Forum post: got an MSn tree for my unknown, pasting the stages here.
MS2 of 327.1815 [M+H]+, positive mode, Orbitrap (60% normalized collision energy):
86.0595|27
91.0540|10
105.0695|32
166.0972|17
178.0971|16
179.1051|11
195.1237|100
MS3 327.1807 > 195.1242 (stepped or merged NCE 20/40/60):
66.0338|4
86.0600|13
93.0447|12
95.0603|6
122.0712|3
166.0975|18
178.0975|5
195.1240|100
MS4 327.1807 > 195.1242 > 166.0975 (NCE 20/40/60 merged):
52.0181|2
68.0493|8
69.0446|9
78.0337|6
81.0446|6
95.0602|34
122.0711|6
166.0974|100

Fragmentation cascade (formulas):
C18H23N4O2+ -(C9H8O)-> C9H15N4O+ -(CH3N)-> C8H12N3O+
Question: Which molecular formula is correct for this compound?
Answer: C18H22N4O2
Question: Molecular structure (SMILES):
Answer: c1(CCC(=O)NCc2nccc(N3CCOCC3)n2)ccccc1
